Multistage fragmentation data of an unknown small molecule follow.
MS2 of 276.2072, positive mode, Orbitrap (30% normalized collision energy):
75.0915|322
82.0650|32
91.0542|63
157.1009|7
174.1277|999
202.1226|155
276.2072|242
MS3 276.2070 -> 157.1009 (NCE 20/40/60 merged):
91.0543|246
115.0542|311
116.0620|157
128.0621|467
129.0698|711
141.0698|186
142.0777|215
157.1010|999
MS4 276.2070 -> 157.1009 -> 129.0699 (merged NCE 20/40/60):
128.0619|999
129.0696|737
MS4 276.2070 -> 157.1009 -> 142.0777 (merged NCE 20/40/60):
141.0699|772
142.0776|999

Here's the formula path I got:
C16H26N3O+ -(C4H13N3O)-> C12H13+ -(C2H4)-> C10H9+
C16H26N3O+ -(C4H13N3O)-> C12H13+ -(CH3)-> C11H10+
Adduct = [M+H]+
Formula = C16H25N3O
Smiles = CN(C)N(C)C(=O)C1(Cc2ccccc2)CCCNC1
